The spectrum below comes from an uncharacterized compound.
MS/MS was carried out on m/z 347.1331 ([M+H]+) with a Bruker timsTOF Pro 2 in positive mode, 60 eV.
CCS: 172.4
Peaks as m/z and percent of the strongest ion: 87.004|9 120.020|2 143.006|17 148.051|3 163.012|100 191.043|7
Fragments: 191.043 C7H6F3N2O+, 163.012 C5H2F3N2O+
Formula: C14H17F3N4O3
Groups: amide; lactam; piperidine; morpholine; pyrazole; trifluoromethyl
Smiles: CCn1cc(C(=O)N2CCC3OCC(=O)NC3C2)c(C(F)(F)F)n1
